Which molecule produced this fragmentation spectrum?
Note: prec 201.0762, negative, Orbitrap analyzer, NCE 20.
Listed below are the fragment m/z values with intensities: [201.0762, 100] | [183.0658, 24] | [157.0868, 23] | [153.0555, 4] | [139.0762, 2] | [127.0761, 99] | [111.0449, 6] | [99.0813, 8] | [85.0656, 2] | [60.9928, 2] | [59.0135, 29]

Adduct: [M-H]-
Neutral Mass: 202.0841
Precursor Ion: C9H13O5-
Fragments: 183.0658 C9H11O4-, 157.0868 C8H13O3-, 153.0555 C8H9O3-, 127.0761 C7H11O2-, 111.0449 C6H7O2-, 99.0813 C6H11O-, 59.0135 C2H3O2-
Neutral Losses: H2O (water) to 183.0658, CO2 (carbon dioxide) to 157.0868
Diagnostic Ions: 59.0135 = acetate or sugar cross-ring ion
Formula: C9H14O5
Rdbe: 3
Class: Organoheterocyclic compounds > Lactones > Gamma butyrolactones
Groups: carboxylic acid; lactone; alcohol
Smiles: CCC(C)(O)C1(C(=O)O)COC(=O)C1
